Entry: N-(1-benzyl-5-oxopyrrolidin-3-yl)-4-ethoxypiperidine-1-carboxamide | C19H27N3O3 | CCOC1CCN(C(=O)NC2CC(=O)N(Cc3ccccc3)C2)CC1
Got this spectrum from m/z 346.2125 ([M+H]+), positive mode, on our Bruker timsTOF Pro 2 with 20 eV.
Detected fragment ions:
**> 30 %** 156.103 / 174.092 / 346.214
**5–30 %** 84.082 / 128.071 / 130.123 / 173.129 / 300.172
Ion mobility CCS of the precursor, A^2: 188.8
